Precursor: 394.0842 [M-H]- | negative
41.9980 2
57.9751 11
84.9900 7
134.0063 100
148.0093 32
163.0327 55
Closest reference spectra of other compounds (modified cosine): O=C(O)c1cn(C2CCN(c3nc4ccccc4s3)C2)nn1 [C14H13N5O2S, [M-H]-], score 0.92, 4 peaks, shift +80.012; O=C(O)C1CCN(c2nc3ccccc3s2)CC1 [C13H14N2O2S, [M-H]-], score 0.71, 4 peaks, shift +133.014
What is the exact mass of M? 395.0915
Which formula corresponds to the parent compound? C18H16F3N3O2S
Q: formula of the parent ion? C18H15F3N3O2S-
Fragmentation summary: 84.9900 CF3O-
What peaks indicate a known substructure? 41.9980 = cyanate
What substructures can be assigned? amide, benzene ring, thiazole, trifluoromethyl
Annotated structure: CN(CC(=O)NCc1ccc(OC(F)(F)F)cc1)c1nc2ccccc2s1
Instrument: Orbitrap ID-X
Which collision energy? 60% (normalized)
